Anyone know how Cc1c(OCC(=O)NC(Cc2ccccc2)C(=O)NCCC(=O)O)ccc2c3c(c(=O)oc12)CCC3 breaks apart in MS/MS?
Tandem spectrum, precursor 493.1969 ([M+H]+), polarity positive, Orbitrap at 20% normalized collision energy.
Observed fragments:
{493.197|2 404.150|29 376.155|62 120.081|5 90.055|100 72.044|2}
